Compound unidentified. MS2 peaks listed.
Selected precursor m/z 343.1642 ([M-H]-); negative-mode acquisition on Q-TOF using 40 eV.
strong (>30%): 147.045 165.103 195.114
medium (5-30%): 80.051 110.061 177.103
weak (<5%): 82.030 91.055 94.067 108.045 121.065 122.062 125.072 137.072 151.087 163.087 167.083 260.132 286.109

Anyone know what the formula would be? C19H24N2O4. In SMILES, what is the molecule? Cc1ccc(CC(=O)N2C(C(=O)NC3CC3)CC3OCCC32)cc1O.
